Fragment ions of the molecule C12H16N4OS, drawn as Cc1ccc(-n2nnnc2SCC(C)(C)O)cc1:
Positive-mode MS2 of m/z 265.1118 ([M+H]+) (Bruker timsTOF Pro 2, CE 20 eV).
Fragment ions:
87.0262[23] | 102.0373[4] | 131.0607[3] | 132.0688[17] | 133.0757[16] | 150.0369[5] | 160.1118[4] | 163.0332[38] | 164.0405[100] | 177.0477[3] | 204.0829[7] | 219.0954[42] | 247.1022[15] | 265.1118[8]
